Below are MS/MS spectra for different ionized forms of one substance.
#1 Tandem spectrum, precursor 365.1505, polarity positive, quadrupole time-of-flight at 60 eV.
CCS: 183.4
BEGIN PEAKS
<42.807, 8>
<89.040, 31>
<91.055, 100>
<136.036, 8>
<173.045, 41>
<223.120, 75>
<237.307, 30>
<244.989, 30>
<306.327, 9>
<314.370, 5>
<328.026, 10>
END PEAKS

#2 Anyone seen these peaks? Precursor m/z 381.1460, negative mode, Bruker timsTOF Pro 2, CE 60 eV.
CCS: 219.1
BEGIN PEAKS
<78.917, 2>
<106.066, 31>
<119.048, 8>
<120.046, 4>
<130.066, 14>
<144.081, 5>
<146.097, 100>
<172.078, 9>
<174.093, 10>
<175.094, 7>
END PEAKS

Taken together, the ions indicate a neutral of 382.1538 from 365.1505 as [M+H-H2O]+, 382.1533 from 381.1460 as [M-H]-.
What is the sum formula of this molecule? C21H22N2O5. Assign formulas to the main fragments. from the [M+H-H2O]+ precursor, 223.120 C12H17NO3+, 173.045 C10H7NO2+, 91.055 C7H7+, 89.040 C7H5+. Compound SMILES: COc1ccc(CNC(=O)C2CCN(c3ccc(C)cc3)C2=O)cc1C(=O)O.
